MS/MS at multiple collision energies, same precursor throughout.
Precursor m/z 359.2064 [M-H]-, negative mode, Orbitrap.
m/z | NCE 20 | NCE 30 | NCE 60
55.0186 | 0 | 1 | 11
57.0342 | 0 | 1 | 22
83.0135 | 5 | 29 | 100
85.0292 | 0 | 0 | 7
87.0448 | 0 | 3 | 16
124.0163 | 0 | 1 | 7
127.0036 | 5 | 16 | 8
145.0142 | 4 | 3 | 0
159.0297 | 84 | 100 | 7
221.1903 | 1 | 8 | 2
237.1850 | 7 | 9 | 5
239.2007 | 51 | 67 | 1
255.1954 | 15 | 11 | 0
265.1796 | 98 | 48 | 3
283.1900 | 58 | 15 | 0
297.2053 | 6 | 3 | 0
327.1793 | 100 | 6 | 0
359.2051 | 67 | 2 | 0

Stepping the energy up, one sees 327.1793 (C17H27O6-) lose its lead to 83.0135 (C4H3O2-).
1. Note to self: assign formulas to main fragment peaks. 327.1793 C17H27O6-; 283.1900 C16H27O4-; 265.1796 C16H25O3-; 255.1954 C15H27O3-; 239.2007 C15H27O2-; 159.0297 C6H7O5-; 127.0036 C5H3O4-; 87.0448 C4H7O2-
2. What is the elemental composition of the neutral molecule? C18H32O7
3. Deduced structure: CCCCCCCCCCC(C(=O)O)C(O)(CCC(=O)OC)C(=O)O
